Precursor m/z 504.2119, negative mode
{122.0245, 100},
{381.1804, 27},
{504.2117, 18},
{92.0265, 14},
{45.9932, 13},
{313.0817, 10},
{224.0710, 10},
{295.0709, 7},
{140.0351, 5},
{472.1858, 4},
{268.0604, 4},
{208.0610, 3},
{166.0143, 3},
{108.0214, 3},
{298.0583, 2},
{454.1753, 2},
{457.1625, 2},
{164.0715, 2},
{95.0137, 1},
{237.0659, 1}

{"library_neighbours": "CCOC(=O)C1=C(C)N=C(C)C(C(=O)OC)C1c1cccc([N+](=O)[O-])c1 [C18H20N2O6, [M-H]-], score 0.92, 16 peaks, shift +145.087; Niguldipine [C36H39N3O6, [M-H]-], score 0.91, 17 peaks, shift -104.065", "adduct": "[M-H]-", "formula": "C28H31N3O6", "neutral_losses": "CH4O (methanol) to 472.1858", "class": "Piperidines / Benzylpiperidines", "groups": "ester, methoxy, tertiary amine, nitro, benzene ring, piperidine", "smiles": "c1ccc([N+](=O)[O-])cc1C1C(C(=O)OC)=C(C)NC(C)=C1C(=O)OC1CCCN(Cc2ccccc2)C1", "name": "Benidipine", "instrument": "Orbitrap ID-X", "collision_energy": "NCE 30"}
